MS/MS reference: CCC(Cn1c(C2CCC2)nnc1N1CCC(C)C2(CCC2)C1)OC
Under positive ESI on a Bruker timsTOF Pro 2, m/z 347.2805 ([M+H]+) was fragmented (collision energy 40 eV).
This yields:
87.081;48  123.067;24  151.098;35  165.114;8  233.177;65  261.208;73  319.250;96  347.281;100
Ion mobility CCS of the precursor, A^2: 186.4
